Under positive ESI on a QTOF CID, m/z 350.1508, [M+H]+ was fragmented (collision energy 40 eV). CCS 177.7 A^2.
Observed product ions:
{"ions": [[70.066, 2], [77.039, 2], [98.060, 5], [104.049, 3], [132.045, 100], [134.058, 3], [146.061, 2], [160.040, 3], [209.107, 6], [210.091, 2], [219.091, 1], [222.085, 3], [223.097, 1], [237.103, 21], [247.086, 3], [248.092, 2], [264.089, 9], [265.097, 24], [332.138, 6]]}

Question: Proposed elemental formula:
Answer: C20H19N3O3
Question: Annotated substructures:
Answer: amide, lactam, benzene ring, pyridine, furan
Question: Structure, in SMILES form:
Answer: Cc1ccc2oc(C(=O)Nc3cccc(CN4CCCC4=O)c3)cc2n1
